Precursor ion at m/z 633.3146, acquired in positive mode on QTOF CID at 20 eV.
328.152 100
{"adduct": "[2M+Na]+", "formula": "C17H23NO4"}
